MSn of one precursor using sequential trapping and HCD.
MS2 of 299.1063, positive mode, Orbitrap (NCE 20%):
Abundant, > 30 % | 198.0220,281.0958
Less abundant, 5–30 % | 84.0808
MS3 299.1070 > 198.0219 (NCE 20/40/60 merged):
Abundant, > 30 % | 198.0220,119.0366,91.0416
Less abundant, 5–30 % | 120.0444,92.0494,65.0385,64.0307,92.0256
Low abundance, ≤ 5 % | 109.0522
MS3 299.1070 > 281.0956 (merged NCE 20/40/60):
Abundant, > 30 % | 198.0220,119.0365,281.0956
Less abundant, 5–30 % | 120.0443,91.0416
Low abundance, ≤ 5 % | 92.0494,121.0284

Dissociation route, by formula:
C13H19N2O4S+ -(C5H11NO)-> C8H8NO3S+
C13H19N2O4S+ -(H2O)-> C13H17N2O3S+
adduct: [M+H]+
formula: C13H18N2O4S
smiles: CS(=O)(=O)Nc1ccc(C(=O)NCC2(O)CCC2)cc1
